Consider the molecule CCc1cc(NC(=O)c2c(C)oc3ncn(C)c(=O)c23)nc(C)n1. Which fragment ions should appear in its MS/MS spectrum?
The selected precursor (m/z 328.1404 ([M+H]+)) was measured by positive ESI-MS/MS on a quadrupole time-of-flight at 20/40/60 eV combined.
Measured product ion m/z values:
| m/z | rel. int. | ion |
|---|---|---|
| 97.077 | 2 |  |
| 98.061 | 7 |  |
| 122.024 | 2 |  |
| 123.079 | 3 |  |
| 138.103 | 28 | C7H12N3+ |
| 139.088 | 30 |  |
| 150.019 | 9 |  |
| 190.062 | 5 | C9H8N3O2+ |
| 191.046 | 47 | C9H7N2O3+ |
| 209.056 | 3 |  |
| 328.141 | 100 | C16H18N5O3+ |
